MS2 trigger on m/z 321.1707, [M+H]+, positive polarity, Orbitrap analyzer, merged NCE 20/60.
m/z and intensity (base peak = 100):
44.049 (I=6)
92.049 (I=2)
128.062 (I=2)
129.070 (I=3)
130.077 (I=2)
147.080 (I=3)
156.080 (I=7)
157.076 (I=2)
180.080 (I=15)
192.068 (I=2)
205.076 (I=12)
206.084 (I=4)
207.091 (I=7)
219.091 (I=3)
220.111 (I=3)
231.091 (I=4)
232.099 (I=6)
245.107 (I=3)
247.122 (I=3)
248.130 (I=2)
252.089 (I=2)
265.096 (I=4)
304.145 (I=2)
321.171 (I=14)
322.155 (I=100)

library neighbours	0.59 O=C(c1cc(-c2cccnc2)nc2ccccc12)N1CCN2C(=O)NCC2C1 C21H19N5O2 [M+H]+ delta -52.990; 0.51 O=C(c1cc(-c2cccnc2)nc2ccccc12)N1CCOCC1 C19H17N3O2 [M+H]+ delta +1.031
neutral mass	320.1637
formula	C19H20N4O
class	Piperidines / Phenylpiperidines
name	Niraparib
smiles	NC(=O)c1cccc2cn(-c3ccc(C4CCCNC4)cc3)nc12
